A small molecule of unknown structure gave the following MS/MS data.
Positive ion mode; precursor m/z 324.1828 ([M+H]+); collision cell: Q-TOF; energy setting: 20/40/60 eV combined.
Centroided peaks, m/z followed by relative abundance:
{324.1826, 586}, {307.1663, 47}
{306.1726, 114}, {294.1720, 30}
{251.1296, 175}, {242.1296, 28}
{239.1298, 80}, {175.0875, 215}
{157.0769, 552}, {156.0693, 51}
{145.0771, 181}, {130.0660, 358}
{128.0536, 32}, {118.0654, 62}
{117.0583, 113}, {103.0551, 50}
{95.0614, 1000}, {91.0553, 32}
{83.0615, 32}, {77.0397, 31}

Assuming [M+H]+, subtracting the adduct gives 324.1828 - 1.0073 = 323.1755 Da for the neutral.
My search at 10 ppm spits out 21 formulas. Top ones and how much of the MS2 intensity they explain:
C15H22FN5O2 -0.7 ppm, 89%
C16H26N3O2P -2.3 ppm, 97%
C18H21N5O +2.8 ppm, 98%
C15H25N5OS -7.6 ppm, 85%
Scoring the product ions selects C18H21N5O (mass error +2.8 ppm, RDBE 11).
Proposed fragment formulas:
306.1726 C18H20N5+, loss of water (H2O)
175.0875 C10H11N2O+, loss of C8H11N3
157.0769 C10H9N2+, loss of C8H13N3O
145.0771 C9H9N2+, loss of C9H13N3O
95.0614 C5H7N2+, loss of C13H15N3O
Likely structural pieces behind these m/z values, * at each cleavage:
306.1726 *CCC(NCc1ccnn1C)C(*)c1ccnn1-c1ccccc1
175.0875 *OC(*)c1ccnn1-c1ccccc1
157.0769 *C(*)c1ccnn1-c1ccccc1
145.0771 *c1ccnn1-c1ccccc1
Final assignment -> (2S,3S)-N-[(1-methyl-1H-pyrazol-5-yl)methyl]-2-(1-phenyl-1H-pyrazol-5-yl)oxolan-3-amine, C18H21N5O, c1cc(C2OCCC2NCc2ccnn2C)n(-c2ccccc2)n1
